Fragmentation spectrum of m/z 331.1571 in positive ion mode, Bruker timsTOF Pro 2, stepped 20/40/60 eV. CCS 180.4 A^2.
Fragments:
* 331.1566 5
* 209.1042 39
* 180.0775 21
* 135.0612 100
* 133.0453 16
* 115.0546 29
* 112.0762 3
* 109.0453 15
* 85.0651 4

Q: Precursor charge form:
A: [M+H]+
Q: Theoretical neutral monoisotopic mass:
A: 330.1492
Q: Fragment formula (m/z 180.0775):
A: C8H10N3O2+
Q: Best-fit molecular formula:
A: C17H19FN4O2
Q: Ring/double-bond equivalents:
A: 10
Q: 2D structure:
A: CC1(Cn2cc(C(=O)N3CCC3c3ccccc3F)nn2)COC1
